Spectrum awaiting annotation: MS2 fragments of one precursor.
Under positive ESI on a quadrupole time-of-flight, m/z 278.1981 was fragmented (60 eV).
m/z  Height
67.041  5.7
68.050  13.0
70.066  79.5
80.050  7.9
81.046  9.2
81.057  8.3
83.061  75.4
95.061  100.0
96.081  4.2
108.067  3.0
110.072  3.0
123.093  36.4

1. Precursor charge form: [M+H]+
2. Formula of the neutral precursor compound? C14H23N5O
3. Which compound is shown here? [(5-butyl-1,2,4-oxadiazol-3-yl)methyl][1-(4-methyl-1H-pyrazol-1-yl)propan-2-yl]amine
4. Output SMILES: CCCCc1nc(CNC(C)Cn2cc(C)cn2)no1
